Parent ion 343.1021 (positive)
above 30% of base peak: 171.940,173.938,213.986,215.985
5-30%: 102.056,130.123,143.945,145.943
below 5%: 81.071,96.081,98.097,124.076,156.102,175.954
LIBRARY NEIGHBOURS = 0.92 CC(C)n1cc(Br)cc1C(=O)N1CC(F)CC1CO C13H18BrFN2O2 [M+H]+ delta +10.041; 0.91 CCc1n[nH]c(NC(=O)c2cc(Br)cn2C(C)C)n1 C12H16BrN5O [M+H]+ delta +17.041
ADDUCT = [M+H]+
FORMULA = C15H23BrN2O2
FRAGMENTS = 213.986 C8H9BrNO+; 171.940 C5H3BrNO+; 143.945 C4H3BrN+; 130.123 C7H16NO+; 98.097 C6H12N+
RDBE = 5
SMILES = COCC1CCCN(C(=O)c2cc(Br)cn2C(C)C)C1
INSTRUMENT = Bruker timsTOF Pro 2
COLLISION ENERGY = 40 eV
CCS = 170.9
